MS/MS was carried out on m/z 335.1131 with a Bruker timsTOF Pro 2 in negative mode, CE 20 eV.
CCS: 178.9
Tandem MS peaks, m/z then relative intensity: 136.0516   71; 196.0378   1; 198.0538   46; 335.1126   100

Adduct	[M-H]-
Candidate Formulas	C18H19ClF2N2 (-0.3 ppm), C10H23ClF2N4O2S (+1.6 ppm), C16H15F3N4O (+1.7 ppm), C12H20F4O6 (+2.3 ppm); 68 CHNOPSFCl formulas within 10 ppm
Formula	C16H15F3N4O
Fragments	198.0538 C10H7F3N-, 136.0516 C6H6N3O-
Smiles	Cc1n[nH]c(C)c1NC(=O)c1cc2cc(C(F)(F)F)ccc2n1C
